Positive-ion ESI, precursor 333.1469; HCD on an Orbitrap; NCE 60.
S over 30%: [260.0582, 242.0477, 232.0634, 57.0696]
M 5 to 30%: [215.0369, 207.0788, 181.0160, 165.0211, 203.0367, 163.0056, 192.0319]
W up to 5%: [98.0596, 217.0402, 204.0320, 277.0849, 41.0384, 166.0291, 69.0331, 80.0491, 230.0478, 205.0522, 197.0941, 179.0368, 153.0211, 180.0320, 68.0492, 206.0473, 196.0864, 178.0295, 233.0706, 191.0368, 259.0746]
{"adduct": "[M+H]+", "formula": "C17H21ClN4O", "groups": "amide, aniline nitrogen, benzene ring, pyrrolidine, aryl chloride", "smiles": "CC(C)(C)NC(=O)C1CCN(c2cnc3cc(Cl)ccc3n2)C1"}
